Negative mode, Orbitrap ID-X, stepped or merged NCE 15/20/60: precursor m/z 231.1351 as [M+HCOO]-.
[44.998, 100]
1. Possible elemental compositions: C9H18N2O2 (+0.4 ppm)
2. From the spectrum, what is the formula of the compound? C9H18N2O2
3. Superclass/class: Carboxylic acids and derivatives / Carboxylic acid derivatives
4. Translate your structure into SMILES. CC(=O)NCCCCCNC(C)=O
5. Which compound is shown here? N-(5-acetamidopentyl)acetamide
